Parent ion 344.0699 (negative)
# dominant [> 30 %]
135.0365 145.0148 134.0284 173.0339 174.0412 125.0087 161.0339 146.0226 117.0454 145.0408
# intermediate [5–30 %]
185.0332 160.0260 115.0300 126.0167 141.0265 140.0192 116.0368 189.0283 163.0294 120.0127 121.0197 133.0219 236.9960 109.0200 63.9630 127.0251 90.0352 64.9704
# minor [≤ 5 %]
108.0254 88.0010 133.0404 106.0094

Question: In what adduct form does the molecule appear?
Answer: [M-H]-
Question: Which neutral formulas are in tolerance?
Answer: C11H15F4N3O3S (+0.4 ppm), C13H14ClF2N5O2 (-9.4 ppm), C13H12N7O3P (+9.4 ppm); 93 CHNOPSFCl formulas within 10 ppm
Question: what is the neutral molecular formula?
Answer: C11H15F4N3O3S
Question: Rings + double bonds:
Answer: 4
Question: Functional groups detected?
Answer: alcohol, sulfonamide, pyridine, trifluoromethyl
Question: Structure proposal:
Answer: O=S(=O)(NCCCF)c1cnc(NCCO)c(C(F)(F)F)c1
Question: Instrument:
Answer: Bruker timsTOF Pro 2
Question: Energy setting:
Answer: 60 eV
Question: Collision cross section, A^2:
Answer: 170.5
